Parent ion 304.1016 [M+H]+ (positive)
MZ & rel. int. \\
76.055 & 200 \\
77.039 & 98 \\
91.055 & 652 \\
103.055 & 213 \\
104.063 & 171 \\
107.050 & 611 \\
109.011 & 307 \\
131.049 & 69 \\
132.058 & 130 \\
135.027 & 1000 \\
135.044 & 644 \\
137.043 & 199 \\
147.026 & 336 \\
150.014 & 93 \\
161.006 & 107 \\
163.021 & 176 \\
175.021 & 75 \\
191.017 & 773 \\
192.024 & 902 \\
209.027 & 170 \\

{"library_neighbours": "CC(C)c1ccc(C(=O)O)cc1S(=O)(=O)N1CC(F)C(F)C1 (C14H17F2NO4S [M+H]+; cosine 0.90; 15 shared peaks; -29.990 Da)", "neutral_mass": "303.0941", "candidate_formulas": "C13H18FNO4S (+0.9 ppm), C16H17NO3S (+4.6 ppm), C11H24Cl2NO2P (+7.1 ppm), C13H15F2NO5 (+8.2 ppm), C12H21Cl2F2NO (-8.3 ppm); 44 CHNOPSFCl formulas within 10 ppm", "formula": "C13H18FNO4S", "fragments": "209.027 C10H9O3S+; 191.017 C10H7O2S+; 163.021 C9H7OS+; 131.049 C9H7O+; 91.055 C7H7+; 77.039 C6H5+; 76.055 C3H7FN+", "diagnostic_ions": "91.055 = benzyl/tropylium; 77.039 = phenyl", "smiles": "CC(C)c1ccc(C(=O)O)cc1S(=O)(=O)N(C)CCF", "instrument": "Bruker timsTOF Pro 2", "collision_energy": "40 eV", "ccs": "164.0"}
